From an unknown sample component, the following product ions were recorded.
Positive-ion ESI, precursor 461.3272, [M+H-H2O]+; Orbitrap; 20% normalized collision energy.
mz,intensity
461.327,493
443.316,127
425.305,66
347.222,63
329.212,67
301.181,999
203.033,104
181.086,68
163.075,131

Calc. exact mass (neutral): 478.3294. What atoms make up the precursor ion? C28H45O5+. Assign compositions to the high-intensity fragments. 443.316 C28H43O4+, 425.305 C28H41O3+, 347.222 C21H31O4+, 329.212 C21H29O3+, 301.181 C19H25O3+, 181.086 C10H13O3+, 163.075 C10H11O2+. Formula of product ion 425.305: C28H41O3+. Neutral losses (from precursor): H2O (water) to 443.316, H4O2 (two waters) to 425.305. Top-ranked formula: C28H46O6. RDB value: 6. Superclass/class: Steroids and steroid derivatives / Bile acids, alcohols and derivatives. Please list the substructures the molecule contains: ketone; alcohol; steroid-type tetracycle. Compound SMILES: CC(C)C(C)CC(O)C(C)(O)C1CCC2(O)C3=CC(=O)C4CC(O)C(O)CC4(C)C3CCC12C. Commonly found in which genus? Polyporus.
